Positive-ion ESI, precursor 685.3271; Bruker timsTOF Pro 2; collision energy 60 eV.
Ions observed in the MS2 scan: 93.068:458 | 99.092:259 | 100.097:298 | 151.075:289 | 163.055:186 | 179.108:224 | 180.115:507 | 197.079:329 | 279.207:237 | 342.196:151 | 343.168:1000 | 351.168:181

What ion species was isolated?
[2M+H]+
Assigned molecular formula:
C16H26N2O4S
Ion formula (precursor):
C32H53N4O8S2+
Which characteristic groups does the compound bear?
tertiary amine, sulfonamide, benzene ring, piperazine
What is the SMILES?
CCOc1cc(S(=O)(=O)N2CCN(C)CC2)c(OCC)cc1C
State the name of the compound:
1-(2,5-diethoxy-4-methylbenzenesulfonyl)-4-methylpiperazine
